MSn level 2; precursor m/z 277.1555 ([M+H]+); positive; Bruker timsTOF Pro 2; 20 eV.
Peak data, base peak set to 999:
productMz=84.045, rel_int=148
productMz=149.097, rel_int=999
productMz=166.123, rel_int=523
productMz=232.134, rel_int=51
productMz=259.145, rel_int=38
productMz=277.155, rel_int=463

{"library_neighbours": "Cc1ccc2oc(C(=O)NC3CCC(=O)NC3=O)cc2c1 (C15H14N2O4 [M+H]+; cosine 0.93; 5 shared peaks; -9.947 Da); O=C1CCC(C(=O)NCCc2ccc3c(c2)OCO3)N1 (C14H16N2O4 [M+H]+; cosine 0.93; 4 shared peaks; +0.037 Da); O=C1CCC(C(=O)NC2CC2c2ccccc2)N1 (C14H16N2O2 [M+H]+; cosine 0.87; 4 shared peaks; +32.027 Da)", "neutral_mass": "276.1474", "candidate_formulas": "C13H25O4P (-3.0 ppm), C15H20N2O3 (+3.0 ppm), C10H20F4N2O2 (+7.7 ppm), C12H24N2O3S (-9.2 ppm); 14 CHNOPSFCl formulas within 10 ppm", "formula": "C15H20N2O3", "precursor_ion": "C15H21N2O3+", "fragments": "259.145 C15H19N2O2+; 232.134 C14H18NO2+; 166.123 C10H16NO+; 149.097 C10H13O+; 84.045 C4H6NO+", "smiles": "C(CNC(=O)C1CCC(=O)N1)c1ccc(C)c(OC)c1", "name": "(2R)-N-[2-(3-methoxy-4-methylphenyl)ethyl]-5-oxopyrrolidine-2-carboxamide"}
